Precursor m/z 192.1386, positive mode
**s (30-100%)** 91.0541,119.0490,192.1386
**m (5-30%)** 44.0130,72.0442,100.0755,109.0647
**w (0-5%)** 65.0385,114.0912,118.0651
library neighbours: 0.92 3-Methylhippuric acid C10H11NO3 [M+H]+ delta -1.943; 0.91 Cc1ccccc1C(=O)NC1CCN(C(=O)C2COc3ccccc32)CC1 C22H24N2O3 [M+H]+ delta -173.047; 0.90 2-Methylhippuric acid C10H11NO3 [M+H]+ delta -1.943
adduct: [M+H]+
formula: C12H17NO
fragments: 119.0490 C8H7O+, 100.0755 C5H10NO+, 91.0541 C7H7+, 72.0442 C3H6NO+
class: Benzene and substituted derivatives / Toluenes
smiles: CCN(CC)C(=O)c1cccc(C)c1
name: Diethyltoluamide
instrument: Orbitrap ID-X
collision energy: NCE 20/30/60 merged
